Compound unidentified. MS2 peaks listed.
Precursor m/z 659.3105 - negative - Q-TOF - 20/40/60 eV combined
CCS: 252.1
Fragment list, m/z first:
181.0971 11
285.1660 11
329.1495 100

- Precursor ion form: [2M-H]-
- Which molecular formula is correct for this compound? C18H22N2O4
- Any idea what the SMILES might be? Cc1noc(C)c1CC(C)C(=O)NCCc1ccc(C(=O)O)cc1
- Assigned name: 4-(2-{2-[(3,5-dimethyl-1,2-oxazol-4-yl)methyl]propanamido}ethyl)benzoic acid
